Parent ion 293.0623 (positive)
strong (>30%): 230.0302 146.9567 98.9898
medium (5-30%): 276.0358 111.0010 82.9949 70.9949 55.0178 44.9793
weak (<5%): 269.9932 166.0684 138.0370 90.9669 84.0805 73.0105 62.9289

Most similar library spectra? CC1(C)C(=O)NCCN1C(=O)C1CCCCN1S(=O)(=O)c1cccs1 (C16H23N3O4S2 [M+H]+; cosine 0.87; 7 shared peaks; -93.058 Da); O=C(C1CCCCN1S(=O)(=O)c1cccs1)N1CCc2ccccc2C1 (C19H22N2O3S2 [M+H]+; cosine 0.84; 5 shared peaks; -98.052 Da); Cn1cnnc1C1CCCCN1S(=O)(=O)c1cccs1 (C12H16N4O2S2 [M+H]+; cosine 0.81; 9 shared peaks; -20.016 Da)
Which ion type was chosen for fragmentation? [M+NH4]+
Neutral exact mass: 275.0286
Candidate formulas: C10H13NO4S2 (-0.5 ppm), C9H9NO9 (+2.7 ppm), C10H8ClF2N3O2 (+4.2 ppm); 20 CHNOPSFCl formulas within 5 ppm
Write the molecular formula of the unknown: C10H13NO4S2
State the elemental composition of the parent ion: C10H17N2O4S2+
Major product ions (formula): 276.0358 C10H14NO4S2+; 230.0302 C9H12NO2S2+; 146.9567 C4H3O2S2+; 84.0805 C5H10N+; 82.9949 C4H3S+; 55.0178 C3H3O+
Do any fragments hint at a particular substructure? 84.0805 = tetrahydropyridinium (piperidine type)
Which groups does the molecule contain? carboxylic acid, sulfonamide, piperidine, thiophene
Assigned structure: O=C(O)C1CCCCN1S(=O)(=O)c1cccs1
Name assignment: 1-(thiophene-2-sulfonyl)piperidine-2-carboxylic acid
MS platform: Orbitrap ID-X, MSn scans merged into one pseudo-MS2
Collision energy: NCE 15/20/40/60 merged
